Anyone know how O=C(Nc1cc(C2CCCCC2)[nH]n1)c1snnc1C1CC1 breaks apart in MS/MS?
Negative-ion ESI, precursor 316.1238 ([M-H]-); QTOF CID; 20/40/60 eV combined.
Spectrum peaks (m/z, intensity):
96.004 42
97.012 155
190.099 999 C10H12N3O-
228.151 53
316.124 196 C15H18N5OS-
